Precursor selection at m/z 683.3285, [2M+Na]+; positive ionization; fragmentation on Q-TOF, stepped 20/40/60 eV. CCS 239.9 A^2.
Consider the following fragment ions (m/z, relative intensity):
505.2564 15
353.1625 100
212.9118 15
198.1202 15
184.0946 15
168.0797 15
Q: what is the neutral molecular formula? C17H22N4O3
Groups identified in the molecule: amide; pyridine; pyrrolidine
Tentative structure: CCC(=O)N1CCC(c2nc(-c3ccnc(OC(C)C)c3)no2)C1
